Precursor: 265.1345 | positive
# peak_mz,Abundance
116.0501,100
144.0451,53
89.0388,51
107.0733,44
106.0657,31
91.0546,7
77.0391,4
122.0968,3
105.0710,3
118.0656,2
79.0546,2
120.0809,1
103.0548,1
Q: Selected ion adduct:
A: [M+H]+
Q: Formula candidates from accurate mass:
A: C7H17FN8S (-3.3 ppm), C17H16N2O (+3.6 ppm), C9H17F5N2O (+4.2 ppm), C12H22FO3P (-7.0 ppm), C14H20N2OS (-9.1 ppm); 15 CHNOPSFCl formulas within 10 ppm
Q: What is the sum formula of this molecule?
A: C17H16N2O
Q: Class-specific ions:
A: 77.0391 = phenyl
Q: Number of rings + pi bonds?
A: 11
Q: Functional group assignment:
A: amide, benzene ring, indole
Q: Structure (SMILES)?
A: C(=O)(Nc1ccc(C)cc1C)c1c[nH]c2ccccc12
Q: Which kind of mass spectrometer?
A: Bruker timsTOF Pro 2
Q: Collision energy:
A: 60 eV
